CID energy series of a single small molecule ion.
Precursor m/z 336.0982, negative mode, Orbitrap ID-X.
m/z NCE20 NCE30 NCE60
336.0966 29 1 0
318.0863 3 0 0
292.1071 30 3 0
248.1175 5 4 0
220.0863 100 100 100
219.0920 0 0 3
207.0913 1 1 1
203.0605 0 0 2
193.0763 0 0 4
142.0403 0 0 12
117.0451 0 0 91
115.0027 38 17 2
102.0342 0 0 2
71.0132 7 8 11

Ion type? [M-H]-. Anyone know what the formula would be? C18H15N3O4. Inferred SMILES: O=C(O)CC(Nc1nc(-c2ccccc2)nc2ccccc12)C(=O)O.
